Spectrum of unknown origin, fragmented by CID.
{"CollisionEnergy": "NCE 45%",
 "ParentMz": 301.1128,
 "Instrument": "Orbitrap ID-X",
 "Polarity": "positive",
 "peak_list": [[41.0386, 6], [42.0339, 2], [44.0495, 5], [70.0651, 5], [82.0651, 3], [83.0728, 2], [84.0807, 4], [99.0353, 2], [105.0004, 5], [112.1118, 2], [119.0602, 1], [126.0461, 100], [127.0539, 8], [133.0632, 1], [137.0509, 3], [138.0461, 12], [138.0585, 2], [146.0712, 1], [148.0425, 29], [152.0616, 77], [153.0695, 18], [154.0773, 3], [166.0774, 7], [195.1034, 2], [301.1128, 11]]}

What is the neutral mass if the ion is [M+H]+? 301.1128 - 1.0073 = 300.1055 Da.
Mass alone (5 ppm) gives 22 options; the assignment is C12H17FN4O2S, error -0.3 ppm, RDBE 6.
Working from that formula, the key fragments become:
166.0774 C8H9FN3+, loss of C4H9NO2S
152.0616 C7H7FN3+, loss of C5H11NO2S
148.0425 C5H10NO2S+, loss of C7H8FN3
138.0461 C6H5FN3+, loss of C6H13NO2S
126.0461 C5H5FN3+, loss of C7H13NO2S
The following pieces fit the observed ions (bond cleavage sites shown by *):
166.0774 *CC1CN(c2ncncc2F)C1
152.0616 *C1CN(c2ncncc2F)C1
148.0425 *CN(C)S(=O)(=O)C1CC1
138.0461 *CN(C*)c1ncncc1F
What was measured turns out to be CN(CC1CN(c2ncncc2F)C1)S(=O)(=O)C1CC1, i.e. C12H17FN4O2S.
